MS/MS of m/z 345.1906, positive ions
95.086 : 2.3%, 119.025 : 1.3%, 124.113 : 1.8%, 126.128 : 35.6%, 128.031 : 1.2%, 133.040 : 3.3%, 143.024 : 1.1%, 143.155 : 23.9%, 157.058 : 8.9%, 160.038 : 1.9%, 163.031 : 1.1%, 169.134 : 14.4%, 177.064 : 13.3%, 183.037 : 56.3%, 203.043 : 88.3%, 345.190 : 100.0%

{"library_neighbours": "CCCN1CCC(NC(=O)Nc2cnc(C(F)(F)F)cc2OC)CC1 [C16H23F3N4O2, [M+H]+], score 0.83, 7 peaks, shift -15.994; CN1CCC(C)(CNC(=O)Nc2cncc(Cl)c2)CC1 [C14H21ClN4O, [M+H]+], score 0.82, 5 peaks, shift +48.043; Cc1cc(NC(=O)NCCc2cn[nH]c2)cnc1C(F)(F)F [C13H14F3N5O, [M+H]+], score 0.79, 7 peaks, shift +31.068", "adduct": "[M+H]+", "formula": "C16H23F3N4O", "groups": "tertiary amine; urea; pyridine; trifluoromethyl", "smiles": "Cc1cc(NC(=O)NCC2CCCCN(C)C2)cnc1C(F)(F)F", "instrument": "Bruker timsTOF Pro 2", "collision_energy": "20/40/60 eV combined", "ccs": "184.4"}
